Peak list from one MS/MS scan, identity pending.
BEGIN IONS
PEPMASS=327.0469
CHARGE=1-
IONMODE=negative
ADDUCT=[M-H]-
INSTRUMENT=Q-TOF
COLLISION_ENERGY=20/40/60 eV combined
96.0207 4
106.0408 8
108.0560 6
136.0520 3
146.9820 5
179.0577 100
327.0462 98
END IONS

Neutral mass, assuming [M-H]-: 327.0469 + 1.0073 = 328.0542 Da.
Formula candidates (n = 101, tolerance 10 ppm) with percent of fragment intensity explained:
C12H12N2O9 -0.3 ppm, 100%
C13H11ClF2N4O2 +1.0 ppm, 100%
C13H16N2O4S2 -3.0 ppm, 100%
While C13H11ClF2N4O2 and C12H12N2O9 explain an equal share of the peaks, the assignment goes to C13H11ClF2N4O2 (+1.0 ppm, RDBE 9).
Here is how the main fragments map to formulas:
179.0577 C7H7N4O2-, loss of C6H3ClF2
146.9820 C6H2ClF2-, loss of C7H8N4O2
136.0520 C6H6N3O-, loss of C7H4ClF2NO
108.0560 C5H6N3-, loss of C8H4ClF2NO2
106.0408 C5H4N3-, loss of C8H6ClF2NO2
96.0207 C3H2N3O-, loss of C10H8ClF2NO
Output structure O=C(NC1CCOC1c1ncn[nH]1)c1cc(F)c(F)cc1Cl, formula C13H11ClF2N4O2.
Exact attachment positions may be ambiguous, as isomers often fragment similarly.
